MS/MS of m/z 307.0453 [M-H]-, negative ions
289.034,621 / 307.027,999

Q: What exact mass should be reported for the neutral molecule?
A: 308.0524
Q: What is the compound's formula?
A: C14H17BrN2O
Q: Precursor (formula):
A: C14H16BrN2O-
Q: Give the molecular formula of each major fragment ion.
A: 289.034 C14H14BrN2-
Q: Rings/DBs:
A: 7
Q: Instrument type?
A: Orbitrap ID-X
Q: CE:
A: NCE 20
